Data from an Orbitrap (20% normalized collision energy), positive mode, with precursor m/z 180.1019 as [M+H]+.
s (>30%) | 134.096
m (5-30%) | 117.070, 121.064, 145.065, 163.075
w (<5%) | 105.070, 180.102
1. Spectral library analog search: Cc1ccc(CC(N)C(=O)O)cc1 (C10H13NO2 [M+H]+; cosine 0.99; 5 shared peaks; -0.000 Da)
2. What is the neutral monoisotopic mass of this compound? 179.0946
3. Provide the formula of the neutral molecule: C10H13NO2
4. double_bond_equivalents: 5
5. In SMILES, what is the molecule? Cc1ccccc1CC(N)C(=O)O
6. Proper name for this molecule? 2-Amino-3-(o-tolyl)propanoic acid
